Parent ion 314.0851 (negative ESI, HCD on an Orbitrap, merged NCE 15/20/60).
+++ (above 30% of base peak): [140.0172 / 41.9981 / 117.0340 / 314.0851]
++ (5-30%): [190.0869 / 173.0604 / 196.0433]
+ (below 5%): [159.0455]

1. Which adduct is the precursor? [M-H]-
2. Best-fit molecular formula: C17H17NO3S
3. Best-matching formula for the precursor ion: C17H16NO3S-
4. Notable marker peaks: 41.9981 = cyanate
5. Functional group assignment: amide; alcohol; benzene ring; furan; thiophene
6. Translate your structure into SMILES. c1(CC(=O)NCCC(O)c2cc3ccccc3o2)cccs1
